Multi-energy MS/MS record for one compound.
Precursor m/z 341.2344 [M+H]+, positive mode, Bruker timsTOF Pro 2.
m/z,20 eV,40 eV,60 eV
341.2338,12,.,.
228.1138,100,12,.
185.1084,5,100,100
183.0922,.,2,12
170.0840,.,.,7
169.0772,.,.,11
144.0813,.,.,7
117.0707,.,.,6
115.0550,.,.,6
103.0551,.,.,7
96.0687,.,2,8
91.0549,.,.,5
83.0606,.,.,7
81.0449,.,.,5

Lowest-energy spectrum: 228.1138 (C13H14N3O+) on top. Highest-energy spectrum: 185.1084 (C12H13N2+) on top.
- Fragmentation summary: 228.1138 C13H14N3O+; 185.1084 C12H13N2+; 183.0922 C12H11N2+; 169.0772 C11H9N2+
- Which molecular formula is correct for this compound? C20H28N4O
- Compound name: 2,2,3,3-tetramethyl-N-[2-(1-methyl-1H-imidazol-2-yl)-1-phenylethyl]azetidine-1-carboxamide
- Structure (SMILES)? Cn1ccnc1CC(NC(=O)N1CC(C)(C)C1(C)C)c1ccccc1
